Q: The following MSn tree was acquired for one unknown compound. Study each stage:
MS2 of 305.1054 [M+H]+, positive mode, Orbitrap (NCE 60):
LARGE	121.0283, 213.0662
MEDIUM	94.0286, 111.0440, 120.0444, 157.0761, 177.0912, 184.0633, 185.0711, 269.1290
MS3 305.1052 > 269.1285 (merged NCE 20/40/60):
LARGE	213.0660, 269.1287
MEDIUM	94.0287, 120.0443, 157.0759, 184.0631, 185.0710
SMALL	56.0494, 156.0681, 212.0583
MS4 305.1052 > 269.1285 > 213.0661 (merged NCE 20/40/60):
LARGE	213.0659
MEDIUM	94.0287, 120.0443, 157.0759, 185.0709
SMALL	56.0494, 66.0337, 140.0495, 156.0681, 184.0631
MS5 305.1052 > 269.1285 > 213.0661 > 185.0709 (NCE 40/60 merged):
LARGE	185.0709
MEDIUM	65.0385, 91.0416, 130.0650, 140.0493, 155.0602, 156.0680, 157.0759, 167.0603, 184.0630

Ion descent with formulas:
C16H18ClN2O2+ -(ClH)-> C16H17N2O2+ -(C4H8)-> C12H9N2O2+ -(CO)-> C11H9N2O+
FORMULA: C16H17ClN2O2
NAME: 3-butoxy-N-(2-chloropyridin-3-yl)benzamide
SMILES: CCCCOc1cccc(C(=O)Nc2cccnc2Cl)c1
